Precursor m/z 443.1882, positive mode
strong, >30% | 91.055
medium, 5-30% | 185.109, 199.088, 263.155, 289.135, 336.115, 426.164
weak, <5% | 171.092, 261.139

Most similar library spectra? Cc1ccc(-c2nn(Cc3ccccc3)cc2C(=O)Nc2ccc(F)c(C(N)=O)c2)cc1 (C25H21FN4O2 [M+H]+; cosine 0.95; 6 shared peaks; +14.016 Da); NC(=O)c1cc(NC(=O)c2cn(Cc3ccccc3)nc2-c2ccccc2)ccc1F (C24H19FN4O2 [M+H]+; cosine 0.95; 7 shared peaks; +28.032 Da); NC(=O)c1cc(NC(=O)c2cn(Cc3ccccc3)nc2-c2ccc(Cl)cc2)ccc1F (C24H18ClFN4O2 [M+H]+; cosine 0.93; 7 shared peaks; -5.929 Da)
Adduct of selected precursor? [M+H]+
Determine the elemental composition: C26H23FN4O2
Composition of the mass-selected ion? C26H24FN4O2+
Product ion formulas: 426.164 C26H21FN3O2+, 336.115 C19H15FN3O2+
Losses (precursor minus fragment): H3N (ammonia) to 426.164
Can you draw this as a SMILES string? Cc1ccc(-c2nn(Cc3ccccc3)cc2C(=O)Nc2ccc(F)c(C(N)=O)c2)cc1C
Instrument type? Bruker timsTOF Pro 2
Energy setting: 40 eV
CCS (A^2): 206.3
